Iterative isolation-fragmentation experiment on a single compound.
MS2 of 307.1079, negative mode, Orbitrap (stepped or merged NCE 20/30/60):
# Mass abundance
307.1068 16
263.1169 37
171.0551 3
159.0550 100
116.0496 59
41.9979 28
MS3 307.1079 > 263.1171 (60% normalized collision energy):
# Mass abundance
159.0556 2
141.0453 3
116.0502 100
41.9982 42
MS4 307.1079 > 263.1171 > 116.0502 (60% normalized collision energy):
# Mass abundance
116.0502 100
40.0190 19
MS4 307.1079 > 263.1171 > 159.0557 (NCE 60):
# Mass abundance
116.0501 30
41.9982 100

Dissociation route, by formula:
C18H15N2O3- -(CO2)-> C17H15N2O- -(C9H9NO)-> C8H6N-
C18H15N2O3- -(CO2)-> C17H15N2O- -(C8H8)-> C9H7N2O-
Adduct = [M-H]-
Formula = C18H16N2O3
Smiles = O=C(NC(Cc1ccccc1)C(=O)O)c1cc2ccccc2[nH]1
